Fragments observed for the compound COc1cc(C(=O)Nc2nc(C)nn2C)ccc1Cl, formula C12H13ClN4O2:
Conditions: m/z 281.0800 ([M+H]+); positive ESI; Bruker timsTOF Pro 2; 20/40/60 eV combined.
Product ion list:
High (> 30 %): 169.0059 [C8H6ClO2+] 281.0805 [C12H14ClN4O2+] 77.0386 [C6H5+]
Mid (5–30 %): 141.0106 [C7H6ClO+] 125.9872 110.9999 [C6H4Cl+] 263.0697 [C12H12ClN4O+] 139.0619 [C5H7N4O+]
